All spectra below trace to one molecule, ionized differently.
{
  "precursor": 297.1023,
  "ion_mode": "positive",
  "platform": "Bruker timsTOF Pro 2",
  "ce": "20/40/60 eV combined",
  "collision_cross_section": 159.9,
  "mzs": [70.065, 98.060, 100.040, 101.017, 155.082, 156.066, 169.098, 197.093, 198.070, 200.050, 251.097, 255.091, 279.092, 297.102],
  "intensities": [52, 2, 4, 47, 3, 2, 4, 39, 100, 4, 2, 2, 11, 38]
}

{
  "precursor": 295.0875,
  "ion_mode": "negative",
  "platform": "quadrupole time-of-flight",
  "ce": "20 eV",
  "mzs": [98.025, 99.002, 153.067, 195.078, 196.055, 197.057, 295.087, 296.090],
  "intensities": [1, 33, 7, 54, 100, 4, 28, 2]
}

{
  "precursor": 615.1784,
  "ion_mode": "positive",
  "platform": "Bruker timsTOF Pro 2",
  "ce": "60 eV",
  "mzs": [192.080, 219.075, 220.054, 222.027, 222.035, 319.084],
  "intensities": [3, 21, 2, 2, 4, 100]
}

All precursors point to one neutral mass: 296.0950 from 297.1023 as [M+H]+, 296.0948 from 295.0875 as [M-H]-, 296.0946 from 615.1784 as [2M+Na]+.
Question: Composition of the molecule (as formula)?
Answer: C12H16N4O3S
Question: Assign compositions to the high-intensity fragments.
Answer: from the [M-H]- precursor, 196.055 C8H10N3OS-, 195.078 C9H11N2O3-, 153.067 C7H9N2O2-, 99.002 C3H3N2S-
Question: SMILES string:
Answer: CC(=O)NCC(=O)N1CCCC1C(=O)Nc1nccs1
